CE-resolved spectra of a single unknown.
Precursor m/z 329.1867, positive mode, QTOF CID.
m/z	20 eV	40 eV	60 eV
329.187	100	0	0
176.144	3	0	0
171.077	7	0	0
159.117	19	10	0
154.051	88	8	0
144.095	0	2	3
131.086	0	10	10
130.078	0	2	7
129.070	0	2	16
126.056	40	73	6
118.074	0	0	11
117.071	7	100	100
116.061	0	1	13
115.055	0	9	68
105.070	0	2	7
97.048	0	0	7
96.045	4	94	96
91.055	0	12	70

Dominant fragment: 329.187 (C19H25N2O3+) at low energy, 117.071 (C9H9+) at high energy.
ADDUCT: [M+H]+
FORMULA: C19H24N2O3
SMILES: Cc1cc(COCC(=O)N2CC(C)(C)CC2c2ccccc2)no1
